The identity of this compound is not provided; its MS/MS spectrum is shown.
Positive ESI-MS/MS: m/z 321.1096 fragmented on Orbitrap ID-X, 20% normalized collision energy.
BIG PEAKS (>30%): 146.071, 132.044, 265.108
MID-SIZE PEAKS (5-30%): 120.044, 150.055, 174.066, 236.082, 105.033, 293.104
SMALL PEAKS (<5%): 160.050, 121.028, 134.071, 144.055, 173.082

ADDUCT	[M+H]+
FORMULA	C16H12N6O2
NAME	N-(1H-benzimidazol-2-yl)-2-(4-oxo-1,2,3-benzotriazin-3(4H)-yl)acetamide
SMILES	O=C(Cn1nnc2ccccc2c1=O)Nc1nc2ccccc2[nH]1
